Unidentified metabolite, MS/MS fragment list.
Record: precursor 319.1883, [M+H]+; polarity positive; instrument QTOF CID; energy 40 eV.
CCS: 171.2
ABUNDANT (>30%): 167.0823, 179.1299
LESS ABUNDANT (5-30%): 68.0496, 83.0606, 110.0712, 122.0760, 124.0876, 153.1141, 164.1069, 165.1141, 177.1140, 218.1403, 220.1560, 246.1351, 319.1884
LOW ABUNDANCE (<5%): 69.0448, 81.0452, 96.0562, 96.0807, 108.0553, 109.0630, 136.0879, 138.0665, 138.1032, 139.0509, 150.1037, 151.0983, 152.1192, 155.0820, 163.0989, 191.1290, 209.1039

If [M+H]+ is correct, the neutral compound is 319.1883 - 1.0073 = 318.1810 Da.
Considering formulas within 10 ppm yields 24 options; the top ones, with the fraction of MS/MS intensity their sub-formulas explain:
C15H22N6O2 +1.9 ppm, 98%
C13H27N4O3P -3.3 ppm, 95%
C10H23ClN10 +4.6 ppm, 96%
With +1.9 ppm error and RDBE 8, C15H22N6O2 fits the fragments better than the alternatives.
Candidate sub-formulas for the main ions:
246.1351 C12H16N5O+, loss of C3H7NO
220.1560 C11H18N5+, loss of C4H5NO2
218.1403 C11H16N5+, loss of C4H7NO2
179.1299 C9H15N4+, loss of C6H8N2O2
167.0823 C8H11N2O2+, loss of C7H12N4
165.1141 C8H13N4+, loss of C7H10N2O2
153.1141 C7H13N4+, loss of C8H10N2O2
124.0876 C6H10N3+, loss of C9H13N3O2
68.0496 C4H6N+, loss of C11H17N5O2
Assign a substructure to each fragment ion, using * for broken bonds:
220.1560 *C1CN(c2nnc(CC)c(CC)n2)CCN1*
218.1403 *C1CN(c2nnc(CC)c(CC)n2)CCN1*
167.0823 *CCN1C(=O)N(CC)C(=O)C1C*
153.1141 *N(*)c1nnc(CC)c(CC)n1
The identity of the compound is CCc1nnc(N2CCN3C(=O)N(CC)C(=O)C3C2)nc1CC, formula C15H22N6O2.
